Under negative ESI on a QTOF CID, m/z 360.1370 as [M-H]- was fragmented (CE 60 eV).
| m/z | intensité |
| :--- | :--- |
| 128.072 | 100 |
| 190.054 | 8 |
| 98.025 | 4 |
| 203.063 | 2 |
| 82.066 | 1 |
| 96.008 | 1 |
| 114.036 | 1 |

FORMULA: C18H20FN3O4
FRAGMENTS: 128.072 C6H10NO2-; 98.025 C4H4NO2-
GROUPS: carboxylic acid, amide, benzene ring, piperidine, aryl fluoride
SMILES: Cc1ccc(-c2noc(CCC(=O)N3CCCCC3C(=O)O)n2)cc1F
